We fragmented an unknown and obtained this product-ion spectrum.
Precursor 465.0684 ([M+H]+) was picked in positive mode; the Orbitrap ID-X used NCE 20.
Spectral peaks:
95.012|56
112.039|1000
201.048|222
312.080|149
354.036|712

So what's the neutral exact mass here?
464.0613
Precursor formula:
C22H17N4O4S2+
Peak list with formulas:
354.036 C17H12N3O2S2+; 312.080 C16H14N3O2S+; 112.039 C5H6NO2+
Peak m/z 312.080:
C16H14N3O2S+
Proposed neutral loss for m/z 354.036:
C5H5NO2
Which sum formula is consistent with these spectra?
C22H16N4O4S2
RDBE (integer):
17
What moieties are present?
amide, aniline nitrogen, benzene ring, furan
Suggested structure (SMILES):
O=C(NC(=S)Nc1cccc2c(NC(=S)NC(=O)c3ccco3)cccc12)c1ccco1
